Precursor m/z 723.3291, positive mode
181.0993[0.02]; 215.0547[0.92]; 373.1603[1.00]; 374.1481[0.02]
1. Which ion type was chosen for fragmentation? [2M+Na]+
2. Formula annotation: C15H22N6O4
3. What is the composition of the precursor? C30H44N12NaO8+
4. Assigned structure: O=C(OCC)N1CCN(Cc2nc3c([nH]2)c(=O)n(C)c(=O)n3C)CC1
5. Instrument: Bruker timsTOF Pro 2
6. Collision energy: 20/40/60 eV combined
7. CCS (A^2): 256.2
